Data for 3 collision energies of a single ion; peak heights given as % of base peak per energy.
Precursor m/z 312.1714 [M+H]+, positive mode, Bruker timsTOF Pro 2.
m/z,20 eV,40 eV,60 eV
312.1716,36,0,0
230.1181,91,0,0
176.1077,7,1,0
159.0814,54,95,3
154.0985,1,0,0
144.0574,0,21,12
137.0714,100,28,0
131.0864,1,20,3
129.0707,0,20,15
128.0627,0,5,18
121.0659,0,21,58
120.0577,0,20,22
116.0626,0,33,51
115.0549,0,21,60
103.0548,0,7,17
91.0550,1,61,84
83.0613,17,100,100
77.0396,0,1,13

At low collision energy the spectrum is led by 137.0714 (C7H9N2O+); at high energy, 83.0613 (C4H7N2+) takes over.
- Fragment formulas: 230.1181 C14H16NO2+; 159.0814 C11H11O+; 144.0574 C8H6N3+; 137.0714 C7H9N2O+; 131.0864 C10H11+; 129.0707 C10H9+; 128.0627 C10H8+; 121.0659 C8H9O+
- Formula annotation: C18H21N3O2
- Annotated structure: C#CCOc1ccc(CCNC(=O)CCn2cc(C)cn2)cc1
- Identity: 3-(4-methyl-1H-pyrazol-1-yl)-N-{2-[4-(prop-2-yn-1-yloxy)phenyl]ethyl}propanamide
